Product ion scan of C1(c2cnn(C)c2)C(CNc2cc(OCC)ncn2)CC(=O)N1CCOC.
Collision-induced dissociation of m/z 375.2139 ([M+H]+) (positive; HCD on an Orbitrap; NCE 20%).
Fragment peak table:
95.0602;10 C5H7N2+
142.0861;14 C7H12NO2+
152.0817;100 C7H10N3O+
154.0861;53 C8H12NO2+
192.1133;4 C10H14N3O+
204.1135;7 C11H14N3O+
218.0923;3 C11H12N3O2+
224.1397;31 C11H18N3O2+
236.1399;16 C12H18N3O2+
293.1621;9 C14H21N4O3+
300.1464;19 C15H18N5O2+
375.2150;29 C18H27N6O3+
